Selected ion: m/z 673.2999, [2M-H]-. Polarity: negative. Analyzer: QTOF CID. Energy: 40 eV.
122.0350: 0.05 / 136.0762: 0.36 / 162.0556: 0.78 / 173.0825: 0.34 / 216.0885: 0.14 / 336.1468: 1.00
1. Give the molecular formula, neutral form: C18H19N5O2
2. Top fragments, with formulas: 336.1468 C18H18N5O2-; 216.0885 C10H10N5O-; 162.0556 C9H8NO2-; 136.0762 C8H10NO-; 122.0350 C5H4N3O-
3. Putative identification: 1-[2-(3-hydroxyphenyl)ethyl]-3-[3-methyl-1-(pyridin-2-yl)-1H-pyrazol-5-yl]urea
4. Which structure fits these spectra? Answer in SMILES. Cc1cc(NC(=O)NCCc2cccc(O)c2)n(-c2ccccn2)n1
